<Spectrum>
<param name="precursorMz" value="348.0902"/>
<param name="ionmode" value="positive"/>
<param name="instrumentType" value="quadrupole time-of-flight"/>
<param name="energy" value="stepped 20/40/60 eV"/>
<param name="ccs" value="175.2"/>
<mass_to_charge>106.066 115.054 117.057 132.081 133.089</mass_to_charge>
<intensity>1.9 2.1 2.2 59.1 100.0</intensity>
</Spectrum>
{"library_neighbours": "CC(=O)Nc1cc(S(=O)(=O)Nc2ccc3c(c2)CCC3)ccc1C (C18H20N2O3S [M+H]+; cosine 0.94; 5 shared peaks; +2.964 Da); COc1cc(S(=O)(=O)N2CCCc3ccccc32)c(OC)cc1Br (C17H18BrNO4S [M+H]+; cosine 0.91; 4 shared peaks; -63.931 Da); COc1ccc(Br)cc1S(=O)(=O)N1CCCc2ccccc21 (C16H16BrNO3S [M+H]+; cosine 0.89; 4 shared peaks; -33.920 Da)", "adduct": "[M+H]+", "neutral_mass": "347.0827", "candidate_formulas": "C17H17NO5S (+0.5 ppm), C10H14F5N5OS (-2.9 ppm), C8H16F3N7OS2 (+5.6 ppm), C15H14FN5O2S (-6.6 ppm), C13H18F5NS2 (+8.2 ppm); 85 CHNOPSFCl formulas within 10 ppm", "formula": "C17H17NO5S", "groups": "carboxylic acid, aniline nitrogen, sulfonamide, benzene ring", "smiles": "O=C(O)COc1ccc(S(=O)(=O)Nc2ccc3c(c2)CCC3)cc1"}
